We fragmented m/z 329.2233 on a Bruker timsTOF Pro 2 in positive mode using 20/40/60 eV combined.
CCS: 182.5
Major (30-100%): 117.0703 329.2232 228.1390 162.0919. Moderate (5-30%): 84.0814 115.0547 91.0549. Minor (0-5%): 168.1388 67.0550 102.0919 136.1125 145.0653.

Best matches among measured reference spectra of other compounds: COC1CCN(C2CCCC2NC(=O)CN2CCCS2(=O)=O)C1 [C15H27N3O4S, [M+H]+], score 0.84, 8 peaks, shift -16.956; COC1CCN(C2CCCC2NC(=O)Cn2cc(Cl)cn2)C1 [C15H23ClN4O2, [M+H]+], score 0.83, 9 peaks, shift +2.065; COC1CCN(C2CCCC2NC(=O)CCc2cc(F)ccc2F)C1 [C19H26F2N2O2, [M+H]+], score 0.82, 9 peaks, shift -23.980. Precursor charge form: [M+H]+. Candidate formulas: C11H30FN6O2P (+2.5 ppm), C20H28N2O2 (+2.9 ppm), C14H30F2N2O4 (-4.1 ppm), C17H32ClF3 (+4.8 ppm), C25H28 (-9.4 ppm); 19 CHNOPSFCl formulas within 10 ppm. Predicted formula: C20H28N2O2. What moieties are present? amide; methoxy; tertiary amine; benzene ring; pyrrolidine. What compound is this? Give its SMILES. COC1CCN(C2CCCC2NC(=O)C2Cc3ccccc3C2)C1.
